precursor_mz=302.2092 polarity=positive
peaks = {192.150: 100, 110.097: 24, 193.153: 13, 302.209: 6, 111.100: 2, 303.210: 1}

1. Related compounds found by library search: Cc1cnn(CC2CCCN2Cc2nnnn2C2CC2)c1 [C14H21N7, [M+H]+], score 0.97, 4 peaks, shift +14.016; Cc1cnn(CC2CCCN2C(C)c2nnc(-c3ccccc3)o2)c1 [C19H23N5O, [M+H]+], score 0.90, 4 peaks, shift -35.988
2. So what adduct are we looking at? [M+H]+
3. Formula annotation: C15H23N7
4. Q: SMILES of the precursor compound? Cc1cnn(CC2CCCCN2Cc2nnnn2C2CC2)c1
5. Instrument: Bruker timsTOF Pro 2
6. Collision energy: 20 eV
7. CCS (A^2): 171.6
